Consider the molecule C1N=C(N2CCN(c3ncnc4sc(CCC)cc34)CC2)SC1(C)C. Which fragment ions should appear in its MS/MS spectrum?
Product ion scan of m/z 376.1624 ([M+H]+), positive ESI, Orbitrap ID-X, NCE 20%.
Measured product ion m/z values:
1) 126.1273;22
2) 157.0791;6 "C7H13N2S+"
3) 220.0902;24 "C11H14N3S+"
4) 246.1060;15 "C13H16N3S+"
5) 376.1628;100 "C18H26N5S2+"
